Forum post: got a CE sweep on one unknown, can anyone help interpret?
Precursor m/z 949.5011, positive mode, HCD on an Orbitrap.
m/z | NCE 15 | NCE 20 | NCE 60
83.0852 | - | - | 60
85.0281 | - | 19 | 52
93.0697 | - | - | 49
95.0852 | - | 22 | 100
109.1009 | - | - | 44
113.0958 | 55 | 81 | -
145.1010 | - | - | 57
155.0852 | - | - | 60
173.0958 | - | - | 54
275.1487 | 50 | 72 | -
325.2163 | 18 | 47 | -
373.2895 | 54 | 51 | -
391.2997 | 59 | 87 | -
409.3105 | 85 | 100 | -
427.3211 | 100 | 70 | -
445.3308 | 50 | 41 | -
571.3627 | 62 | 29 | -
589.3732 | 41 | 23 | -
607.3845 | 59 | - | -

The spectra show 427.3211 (C28H43O3+) as the strongest signal at low energy, with 95.0852 (C7H11+) taking its place at high energy.
Adduct	[M+H]+
Fragments	607.3845 C34H55O9+; 589.3732 C34H53O8+; 571.3627 C34H51O7+; 445.3308 C28H45O4+; 427.3211 C28H43O3+; 409.3105 C28H41O2+; 113.0958 C7H13O+; 95.0852 C7H11+
Formula	C46H76O20
Smiles	CC(C)=C(C)CC(O)C(C)C1CCC2C3C4OC4C4(O)CC(OC5OC(CO)C(OC6OC(CO)C(OC7OC(CO)C(O)C(O)C7O)C(O)C6O)C(O)C5O)CC(O)C4(C)C3CCC12C
